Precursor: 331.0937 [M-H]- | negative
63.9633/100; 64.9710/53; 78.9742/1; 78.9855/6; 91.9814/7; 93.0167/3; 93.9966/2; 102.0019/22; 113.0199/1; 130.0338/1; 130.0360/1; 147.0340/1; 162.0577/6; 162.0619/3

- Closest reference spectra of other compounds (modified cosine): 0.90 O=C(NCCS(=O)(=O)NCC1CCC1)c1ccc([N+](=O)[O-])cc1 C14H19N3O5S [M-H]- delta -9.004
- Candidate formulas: C12H13ClN10 (-1.0 ppm), C14H18F2N2O3S (+1.1 ppm), C11H23Cl2FN4S (+1.6 ppm), C14H15F3N2O4 (+7.8 ppm); 82 CHNOPSFCl formulas within 10 ppm
- So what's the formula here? C14H18F2N2O3S
- Annotate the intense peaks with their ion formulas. 102.0019 C3H4NOS-, 91.9814 CH2NO2S-, 78.9855 CH3O2S-, 64.9710 HO2S-, 63.9633 O2S-
- Functional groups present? amide; sulfonamide; benzene ring; aryl fluoride
- Deduced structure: c1(F)cc(F)cc(C(=O)NCCS(=O)(=O)NCC2CCC2)c1
- Instrument: Bruker timsTOF Pro 2
- Energy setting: 60 eV
- Collision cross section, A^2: 171.9
